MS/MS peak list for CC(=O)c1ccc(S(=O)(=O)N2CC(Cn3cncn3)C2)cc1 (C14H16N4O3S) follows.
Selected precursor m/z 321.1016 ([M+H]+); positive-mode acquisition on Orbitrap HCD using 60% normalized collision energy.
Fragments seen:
mz        Abund (%)
91.0539   100
147.0551  64
108.0553  33
119.0489  25
109.0632  15
137.0595  11
43.0177   11
183.0111  8
70.0396   8
110.0709  5
68.0491   5
65.0382   4
105.0696  4
82.0522   3
122.0709  3
133.0647  2
